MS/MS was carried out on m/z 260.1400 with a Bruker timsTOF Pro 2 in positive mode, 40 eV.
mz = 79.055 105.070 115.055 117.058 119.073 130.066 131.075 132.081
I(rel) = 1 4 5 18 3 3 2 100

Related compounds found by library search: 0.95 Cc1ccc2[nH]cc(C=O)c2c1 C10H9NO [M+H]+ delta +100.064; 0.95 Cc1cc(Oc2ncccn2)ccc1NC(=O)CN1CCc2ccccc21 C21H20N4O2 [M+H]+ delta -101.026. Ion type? [M+H]+. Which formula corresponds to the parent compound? C14H17N3O2. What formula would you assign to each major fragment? 132.081 C9H10N+; 119.073 C8H9N+; 117.058 C8H7N+; 115.055 C9H7+; 105.070 C8H9+. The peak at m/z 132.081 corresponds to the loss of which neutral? C5H8N2O2. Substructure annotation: amide; lactam; aniline nitrogen; benzene ring; piperazine. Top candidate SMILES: O=C1CN(C(=O)CN2CCc3ccccc32)CCN1.
